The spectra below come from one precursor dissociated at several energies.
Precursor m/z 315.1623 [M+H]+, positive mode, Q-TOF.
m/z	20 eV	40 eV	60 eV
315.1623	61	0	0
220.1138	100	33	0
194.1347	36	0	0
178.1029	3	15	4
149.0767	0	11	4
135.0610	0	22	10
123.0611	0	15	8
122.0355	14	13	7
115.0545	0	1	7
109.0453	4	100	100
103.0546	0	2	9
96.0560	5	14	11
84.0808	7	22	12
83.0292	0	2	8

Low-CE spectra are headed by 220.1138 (C13H15FNO+); high-CE spectra are headed by 109.0453 (C7H6F+).
What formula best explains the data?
C17H19FN4O
Proposed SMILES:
CC1(Cc2ccc(F)cc2)CCCN1C(=O)Nc1ccnnc1
Annotated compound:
2-[(4-fluorophenyl)methyl]-2-methyl-N-(pyridazin-4-yl)pyrrolidine-1-carboxamide
